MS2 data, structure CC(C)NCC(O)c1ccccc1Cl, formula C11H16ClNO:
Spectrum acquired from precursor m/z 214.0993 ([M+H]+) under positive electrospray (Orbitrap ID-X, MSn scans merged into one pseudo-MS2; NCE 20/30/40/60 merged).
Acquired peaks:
154.0417 100% = C8H9ClN+, 118.0650 63% = C8H8N+, 119.0729 60% = C8H9N+, 196.0886 46% = C11H15ClN+, 91.0541 35% = C7H7+, 65.0385 10% = C5H5+, 214.0994 9% = C11H17ClNO+, 117.0572 8% = C8H7N+, 104.0494 7% = C7H6N+, 102.0463 3% = C8H6+, 92.0619 2% = C7H8+, 90.0463 2% = C7H6+, 89.0385 2% = C7H5+
